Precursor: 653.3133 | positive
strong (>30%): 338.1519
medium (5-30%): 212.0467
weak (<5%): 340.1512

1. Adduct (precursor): [2M+Na]+
2. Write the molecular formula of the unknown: C14H25N3O3S
3. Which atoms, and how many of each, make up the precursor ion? C28H50N6NaO6S2+
4. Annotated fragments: 212.0467 C6H11N3NaO2S+
5. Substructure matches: methoxy, sulfonamide, imidazole
6. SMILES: COC1(C)CC(N(C)S(=O)(=O)c2cn(C)c(C)n2)C1(C)C
7. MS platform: Bruker timsTOF Pro 2
8. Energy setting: 40 eV
9. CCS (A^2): 253.7
